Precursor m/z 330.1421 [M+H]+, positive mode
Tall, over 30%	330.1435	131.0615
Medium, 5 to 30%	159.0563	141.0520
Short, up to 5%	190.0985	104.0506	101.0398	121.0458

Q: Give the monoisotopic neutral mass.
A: 329.1340
Q: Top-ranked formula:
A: C18H17F2N3O
Q: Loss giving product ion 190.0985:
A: C8H6F2
Q: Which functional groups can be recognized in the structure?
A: amide, benzene ring, pyridine, aryl fluoride
Q: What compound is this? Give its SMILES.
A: CC(c1c(F)cccc1F)N(C)C(=O)Cc1c[nH]c2ncccc12
Q: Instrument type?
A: Bruker timsTOF Pro 2
Q: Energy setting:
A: 20/40/60 eV combined
Q: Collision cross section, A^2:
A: 180.2
